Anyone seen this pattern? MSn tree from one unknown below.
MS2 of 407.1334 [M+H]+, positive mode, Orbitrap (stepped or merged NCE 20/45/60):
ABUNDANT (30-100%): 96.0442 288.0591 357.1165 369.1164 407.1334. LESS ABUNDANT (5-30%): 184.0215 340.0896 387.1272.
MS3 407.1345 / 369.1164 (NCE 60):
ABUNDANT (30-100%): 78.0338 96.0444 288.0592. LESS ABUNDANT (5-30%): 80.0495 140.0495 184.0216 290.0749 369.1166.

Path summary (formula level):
C22H20FN4OS+, minus FH3O gives C22H17N4S+
{"formula": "C22H19FN4OS", "smiles": "OCC1(F)CCN(c2nc(-c3ccccn3)nc3scc(-c4ccccc4)c23)C1"}
